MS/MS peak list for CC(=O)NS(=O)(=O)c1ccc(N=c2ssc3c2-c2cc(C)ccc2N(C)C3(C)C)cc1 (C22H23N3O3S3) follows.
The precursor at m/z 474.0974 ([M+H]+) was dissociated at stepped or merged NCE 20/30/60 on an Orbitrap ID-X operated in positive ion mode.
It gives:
over 30% at m/z 211.1231.
5 to 30% at m/z 185.1201; 220.0252; 261.0642; 409.1461; 459.0737 [C21H21N3O3S3+]; 474.0980 [C22H24N3O3S3+].
up to 5% at m/z 170.0966; 184.1122; 228.0841; 246.0406 [C13H12NS2+]; 352.1108; 366.1269; 384.0837; 402.0398 [C18H16N3O2S3+]; 426.0941.
